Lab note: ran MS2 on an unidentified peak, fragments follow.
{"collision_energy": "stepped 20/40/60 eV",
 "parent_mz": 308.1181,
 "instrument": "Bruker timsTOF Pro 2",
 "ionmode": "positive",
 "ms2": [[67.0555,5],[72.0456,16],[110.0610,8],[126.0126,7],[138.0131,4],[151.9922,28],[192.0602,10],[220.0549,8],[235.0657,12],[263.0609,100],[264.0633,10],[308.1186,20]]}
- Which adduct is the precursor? [M+H]+
- What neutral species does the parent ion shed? C2H7N (dimethylamine or ethylamine) to 263.0609
- Formula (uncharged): C13H17N5O2S
- Structure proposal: CN(C)C(=O)N1CCC(c2nc(-c3cscn3)no2)CC1
- Any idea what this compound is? N,N-dimethyl-4-[3-(1,3-thiazol-4-yl)-1,2,4-oxadiazol-5-yl]piperidine-1-carboxamide
